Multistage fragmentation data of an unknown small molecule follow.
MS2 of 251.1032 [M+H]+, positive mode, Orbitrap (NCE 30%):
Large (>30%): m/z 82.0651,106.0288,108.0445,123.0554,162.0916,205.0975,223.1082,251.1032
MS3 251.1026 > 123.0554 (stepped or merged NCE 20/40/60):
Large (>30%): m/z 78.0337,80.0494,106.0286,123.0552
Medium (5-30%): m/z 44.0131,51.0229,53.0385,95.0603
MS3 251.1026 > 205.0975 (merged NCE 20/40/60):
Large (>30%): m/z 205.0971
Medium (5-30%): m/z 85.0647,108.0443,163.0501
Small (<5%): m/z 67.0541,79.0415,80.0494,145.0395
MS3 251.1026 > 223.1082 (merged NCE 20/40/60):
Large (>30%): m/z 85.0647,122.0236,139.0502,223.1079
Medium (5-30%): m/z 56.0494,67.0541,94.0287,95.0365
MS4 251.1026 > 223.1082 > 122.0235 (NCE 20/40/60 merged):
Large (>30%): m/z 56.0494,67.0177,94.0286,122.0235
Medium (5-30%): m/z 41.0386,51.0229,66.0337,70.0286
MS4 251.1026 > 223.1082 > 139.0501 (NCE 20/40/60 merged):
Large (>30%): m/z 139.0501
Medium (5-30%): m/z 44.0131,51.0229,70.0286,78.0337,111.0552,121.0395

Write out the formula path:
C12H15N2O4+ -(C6H8O3)-> C6H7N2O+
C12H15N2O4+ -(CH2O2)-> C11H13N2O2+
C12H15N2O4+ -(CO)-> C11H15N2O3+ -(C5H11NO)-> C6H4NO2+
C12H15N2O4+ -(CO)-> C11H15N2O3+ -(C5H8O)-> C6H7N2O2+
- Chemical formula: C12H14N2O4
- Propose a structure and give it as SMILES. O=C(NCC1CCCO1)c1ccnc(C(=O)O)c1
